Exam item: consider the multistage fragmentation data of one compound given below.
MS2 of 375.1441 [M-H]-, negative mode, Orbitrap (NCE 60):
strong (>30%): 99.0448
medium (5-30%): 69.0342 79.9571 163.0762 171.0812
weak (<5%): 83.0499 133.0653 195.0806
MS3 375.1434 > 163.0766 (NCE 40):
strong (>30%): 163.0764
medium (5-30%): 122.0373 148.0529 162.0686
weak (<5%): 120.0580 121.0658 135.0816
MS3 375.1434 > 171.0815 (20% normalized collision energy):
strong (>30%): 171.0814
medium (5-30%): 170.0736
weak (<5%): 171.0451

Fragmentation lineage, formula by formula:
C20H23O7- -(C8H12O6)-> C12H11O-
1. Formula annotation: C20H24O7
2. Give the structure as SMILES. C=C1C(=O)CC2OC2(C)CC2OC(=O)C(=C)C2C(O)C1OC(=O)C(C)=CC
